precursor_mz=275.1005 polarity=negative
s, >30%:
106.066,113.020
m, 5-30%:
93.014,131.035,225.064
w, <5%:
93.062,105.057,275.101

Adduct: [M-H]-
Formula: C15H14F2N2O
Smiles: O=C(NCc1cc(F)cc(F)c1)c1[nH]ccc1C1CC1
Instrument: Bruker timsTOF Pro 2
Collision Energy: 40 eV
Ccs: 175.4
